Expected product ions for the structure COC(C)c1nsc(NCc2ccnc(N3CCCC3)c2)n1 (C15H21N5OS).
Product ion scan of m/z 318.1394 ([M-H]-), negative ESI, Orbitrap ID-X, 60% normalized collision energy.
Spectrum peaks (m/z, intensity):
S (over 30%): 201.115
M (5 to 30%): 40.006 67.030 131.049 [C7H5N3-] 172.088
W (up to 5%): 41.014 57.975 190.099
